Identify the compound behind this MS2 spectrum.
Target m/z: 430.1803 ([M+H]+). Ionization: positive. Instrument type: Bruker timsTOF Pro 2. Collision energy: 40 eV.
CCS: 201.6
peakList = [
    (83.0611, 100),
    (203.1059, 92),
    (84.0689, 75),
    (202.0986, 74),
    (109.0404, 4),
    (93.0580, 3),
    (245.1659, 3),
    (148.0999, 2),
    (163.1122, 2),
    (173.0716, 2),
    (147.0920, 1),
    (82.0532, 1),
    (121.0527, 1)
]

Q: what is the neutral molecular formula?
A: C22H27N3O4S
Q: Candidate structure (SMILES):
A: COc1cc(C)c(S(=O)(=O)Nc2c(C)n(C)n(-c3ccccc3)c2=O)cc1C(C)C
